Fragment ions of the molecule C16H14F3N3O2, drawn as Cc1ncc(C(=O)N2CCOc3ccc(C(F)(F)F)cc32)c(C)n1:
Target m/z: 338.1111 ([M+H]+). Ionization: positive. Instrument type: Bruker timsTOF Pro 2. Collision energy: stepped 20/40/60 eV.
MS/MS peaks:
338.1118,1.00|318.1058,0.63|298.0995,0.03|212.0712,0.03|137.0716,0.05|135.0561,0.57|107.0610,0.13|94.0297,0.13|80.0504,0.06
CCS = 168.8
